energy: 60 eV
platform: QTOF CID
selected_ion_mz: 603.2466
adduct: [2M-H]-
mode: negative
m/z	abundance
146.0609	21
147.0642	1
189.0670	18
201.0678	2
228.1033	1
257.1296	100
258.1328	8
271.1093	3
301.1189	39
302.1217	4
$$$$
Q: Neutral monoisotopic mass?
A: 302.1267
Q: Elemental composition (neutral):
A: C16H18N2O4
Q: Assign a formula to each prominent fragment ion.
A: 301.1189 C16H17N2O4-; 257.1296 C15H17N2O2-; 189.0670 C10H9N2O2-; 146.0609 C9H8NO-
Q: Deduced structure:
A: CC1(C(=O)O)CCN(C(=O)c2ccc3c(c2)CCC(=O)N3)C1
